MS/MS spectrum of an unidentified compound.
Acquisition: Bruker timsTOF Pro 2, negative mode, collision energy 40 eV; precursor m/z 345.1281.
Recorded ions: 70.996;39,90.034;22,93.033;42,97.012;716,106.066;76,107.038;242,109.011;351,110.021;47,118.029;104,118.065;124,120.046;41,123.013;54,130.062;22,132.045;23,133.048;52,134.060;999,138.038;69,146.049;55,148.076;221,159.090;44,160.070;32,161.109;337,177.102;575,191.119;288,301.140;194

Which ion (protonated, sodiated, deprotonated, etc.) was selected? [M-H]-
What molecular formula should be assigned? C18H22N2O3S
State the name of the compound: 4-{[4-(2-methoxyphenyl)piperazin-1-yl]methyl}-5-methylthiophene-2-carboxylic acid
Enter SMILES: COc1ccccc1N1CCN(Cc2cc(C(=O)O)sc2C)CC1
